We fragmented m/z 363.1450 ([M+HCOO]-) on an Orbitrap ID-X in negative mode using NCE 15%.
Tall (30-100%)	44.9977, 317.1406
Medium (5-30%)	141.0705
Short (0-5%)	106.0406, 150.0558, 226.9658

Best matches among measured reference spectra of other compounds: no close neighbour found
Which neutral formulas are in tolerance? C14H18F4N4 (+0.1 ppm), C16H24F2O2S (+0.9 ppm), C19H18N4O (-4.0 ppm); 21 CHNOPSFCl formulas within 5 ppm
Give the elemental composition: C19H18N4O
Elucidated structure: O=C(Cc1cccc2ccccc12)NCCn1ccn2nccc12
